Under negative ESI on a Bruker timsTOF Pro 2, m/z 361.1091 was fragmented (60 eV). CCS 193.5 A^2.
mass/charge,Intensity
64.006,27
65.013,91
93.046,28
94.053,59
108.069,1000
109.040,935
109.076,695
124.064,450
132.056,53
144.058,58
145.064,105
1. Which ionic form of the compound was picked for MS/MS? [M-H]-
2. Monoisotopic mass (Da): 362.1161
3. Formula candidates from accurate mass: C15H18N6O3S (+0.7 ppm), C20H15FN4O2 (-4.2 ppm), C15H21ClF2N4S (+5.6 ppm), C11H18N6O8 (-6.2 ppm); 116 CHNOPSFCl formulas within 10 ppm
4. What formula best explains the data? C15H18N6O3S
5. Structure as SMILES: Cc1c(NS(=O)(=O)c2c[nH]c(C(C)C)n2)cccc1-n1cn[nH]c1=O
